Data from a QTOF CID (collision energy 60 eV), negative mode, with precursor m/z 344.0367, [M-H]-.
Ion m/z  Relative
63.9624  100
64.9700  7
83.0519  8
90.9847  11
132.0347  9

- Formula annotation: C14H16ClNO5S
- Sum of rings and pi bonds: 7
- Best-matching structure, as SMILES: O=C(NCC1CCS(=O)(=O)C1)c1cc(Cl)c2c(c1)OCCO2
